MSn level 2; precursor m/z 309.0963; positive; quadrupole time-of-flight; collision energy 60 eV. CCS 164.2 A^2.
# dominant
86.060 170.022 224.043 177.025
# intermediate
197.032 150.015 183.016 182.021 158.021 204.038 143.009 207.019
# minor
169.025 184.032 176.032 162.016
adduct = [M+H]+
formula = C14H11F3N4O
smiles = CC(=O)NCCNc1c(C#N)cnc2c(F)c(F)c(F)cc12
